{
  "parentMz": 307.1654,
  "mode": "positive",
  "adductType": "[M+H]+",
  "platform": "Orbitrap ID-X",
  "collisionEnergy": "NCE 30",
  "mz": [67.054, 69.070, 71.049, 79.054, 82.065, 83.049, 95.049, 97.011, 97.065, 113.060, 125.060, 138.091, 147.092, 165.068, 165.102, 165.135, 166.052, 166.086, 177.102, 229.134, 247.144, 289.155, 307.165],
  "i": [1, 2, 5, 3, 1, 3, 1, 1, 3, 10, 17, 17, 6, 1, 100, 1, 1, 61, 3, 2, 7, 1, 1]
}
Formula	C16H22N2O4
Smiles	C1(CC(=O)O)(NC(=O)c2ccc(C(C)C)cn2)CCOCC1
